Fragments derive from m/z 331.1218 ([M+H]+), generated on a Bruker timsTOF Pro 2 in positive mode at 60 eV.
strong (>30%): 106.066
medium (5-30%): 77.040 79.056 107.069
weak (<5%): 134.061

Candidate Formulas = C14H12F2N8 (-2.3 ppm), C18H19ClN2O2 (+3.1 ppm), C11H13F3N8O (-5.8 ppm); 65 CHNOPSFCl formulas within 10 ppm
Formula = C18H19ClN2O2
Precursor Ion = C18H20ClN2O2+
Fragments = 106.066 C7H8N+; 79.056 C6H7+; 77.040 C6H5+
Diagnostic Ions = 77.040 = phenyl
Smiles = NC(=O)c1ccc(CN2CCOC(c3ccccc3Cl)C2)cc1
